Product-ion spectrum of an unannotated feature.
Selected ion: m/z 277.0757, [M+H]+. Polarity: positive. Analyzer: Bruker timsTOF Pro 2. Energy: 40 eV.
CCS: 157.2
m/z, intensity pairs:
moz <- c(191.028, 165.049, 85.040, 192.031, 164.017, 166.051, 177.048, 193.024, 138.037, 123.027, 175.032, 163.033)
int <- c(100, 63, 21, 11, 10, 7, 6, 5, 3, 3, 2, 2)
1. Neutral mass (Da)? 276.0681
2. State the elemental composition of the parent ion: C12H13N4O2S+
3. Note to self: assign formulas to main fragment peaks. 191.028 C9H7N2OS+; 177.048 C9H9N2S+; 165.049 C8H9N2S+; 85.040 C3H5N2O+
4. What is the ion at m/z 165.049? C8H9N2S+
5. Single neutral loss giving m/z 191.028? C3H6N2O
6. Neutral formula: C12H12N4O2S
7. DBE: 9
8. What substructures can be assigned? amide; urea; benzene ring; thiazole
9. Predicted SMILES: O=C1NCC(C(=O)Nc2nc3ccc(C)cc3s2)N1
